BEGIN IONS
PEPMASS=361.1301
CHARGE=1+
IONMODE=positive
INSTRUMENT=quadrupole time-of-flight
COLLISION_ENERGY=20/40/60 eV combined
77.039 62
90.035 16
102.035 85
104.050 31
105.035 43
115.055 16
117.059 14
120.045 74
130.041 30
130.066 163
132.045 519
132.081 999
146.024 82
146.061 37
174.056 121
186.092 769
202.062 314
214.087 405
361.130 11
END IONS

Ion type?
[M+H-NH3]+
Provide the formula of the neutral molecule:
C20H19N5O3
Please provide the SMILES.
NC(=O)C1Cc2ccccc2CN1C(=O)CCn1nnc2ccccc2c1=O
